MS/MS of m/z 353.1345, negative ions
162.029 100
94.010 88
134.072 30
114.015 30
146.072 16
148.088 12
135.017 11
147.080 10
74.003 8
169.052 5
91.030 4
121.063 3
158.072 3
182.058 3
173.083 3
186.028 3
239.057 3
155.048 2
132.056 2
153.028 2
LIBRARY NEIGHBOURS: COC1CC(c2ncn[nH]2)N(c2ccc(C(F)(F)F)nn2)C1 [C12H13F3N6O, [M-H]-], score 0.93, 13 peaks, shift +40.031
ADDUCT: [M-H]-
NEUTRAL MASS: 354.1416
CANDIDATE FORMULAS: C15H17F3N6O (+0.5 ppm), C20H19F5 (+3.1 ppm), C9H19F5N6O3 (-5.9 ppm), C19H21F3O3 (-7.1 ppm), C15H27ClO7 (-7.8 ppm); 77 CHNOPSFCl formulas within 10 ppm
FORMULA: C15H17F3N6O
NAME: 3-[(2S,4R)-2-(3-cyclopropyl-1H-1,2,4-triazol-5-yl)-4-methoxypyrrolidin-1-yl]-6-(trifluoromethyl)pyridazine
SMILES: c1cc(C(F)(F)F)nnc1N1CC(OC)CC1c1nc(C2CC2)n[nH]1
INSTRUMENT: Bruker timsTOF Pro 2
COLLISION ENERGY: 60 eV
CCS: 182.4
